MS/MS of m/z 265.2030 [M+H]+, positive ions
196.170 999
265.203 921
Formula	C14H24N4O
Smiles	CC1(C)CCC(CN2CCC(n3cncn3)CC2)O1
Instrument	Bruker timsTOF Pro 2
Collision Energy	20 eV
Ccs	161.2
